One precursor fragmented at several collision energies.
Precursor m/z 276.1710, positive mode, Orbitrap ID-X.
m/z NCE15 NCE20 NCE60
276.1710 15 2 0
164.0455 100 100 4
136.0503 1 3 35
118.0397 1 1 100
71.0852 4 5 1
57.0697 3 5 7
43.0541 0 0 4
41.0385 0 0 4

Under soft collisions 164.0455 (C7H6N3O2+) leads; under hard collisions 118.0397 (C6H4N3+) leads.
1. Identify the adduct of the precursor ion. [M+H]+
2. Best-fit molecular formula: C15H21N3O2
3. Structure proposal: CCCCC(CC)COC(=O)c1ncnc2[nH]ccc12
